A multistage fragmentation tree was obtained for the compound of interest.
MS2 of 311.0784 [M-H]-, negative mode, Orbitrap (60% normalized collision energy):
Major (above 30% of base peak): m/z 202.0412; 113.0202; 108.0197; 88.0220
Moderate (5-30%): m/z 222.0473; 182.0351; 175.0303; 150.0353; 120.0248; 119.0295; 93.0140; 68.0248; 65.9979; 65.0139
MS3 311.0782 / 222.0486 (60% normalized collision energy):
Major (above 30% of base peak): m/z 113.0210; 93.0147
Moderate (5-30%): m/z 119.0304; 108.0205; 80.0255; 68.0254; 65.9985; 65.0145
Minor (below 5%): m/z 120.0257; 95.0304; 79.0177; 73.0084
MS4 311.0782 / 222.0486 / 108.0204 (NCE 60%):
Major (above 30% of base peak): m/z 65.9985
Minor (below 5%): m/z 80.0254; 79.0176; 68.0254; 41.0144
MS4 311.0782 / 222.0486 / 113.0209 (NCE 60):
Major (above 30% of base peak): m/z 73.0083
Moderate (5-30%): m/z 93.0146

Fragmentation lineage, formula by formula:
C13H13F2N4OS-, minus C3H7NS gives C10H6F2N3O-, minus C6H4F2 gives C4H2N3O-
C13H13F2N4OS-, minus C3H7NS gives C10H6F2N3O-, minus C4H3N3O gives C6H3F2-
Formula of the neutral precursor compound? C13H14F2N4OS
Candidate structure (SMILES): CC(C(N)=S)C(O)(Cn1cncn1)c1cc(F)ccc1F
